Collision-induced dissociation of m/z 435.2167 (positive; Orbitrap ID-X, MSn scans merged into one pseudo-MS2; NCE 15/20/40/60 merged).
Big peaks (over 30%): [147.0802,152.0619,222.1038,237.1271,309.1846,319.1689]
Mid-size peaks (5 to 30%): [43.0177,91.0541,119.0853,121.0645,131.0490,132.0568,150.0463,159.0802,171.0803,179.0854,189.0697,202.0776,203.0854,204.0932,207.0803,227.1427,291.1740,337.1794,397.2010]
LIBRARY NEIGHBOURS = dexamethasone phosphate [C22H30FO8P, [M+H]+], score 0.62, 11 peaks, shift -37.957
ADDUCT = [M+H]+
FORMULA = C24H31FO6
PRECURSOR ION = C24H32FO6+
CLASS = Lipids and lipid-like molecules > Steroids and steroid derivatives > Pregnane steroids
SMILES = CC(=O)OCC(=O)C1(O)C(C)CC2C3CCC4=CC(=O)C=CC4(C)C3(F)C(O)CC21C
NAME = Dexamethasone acetate
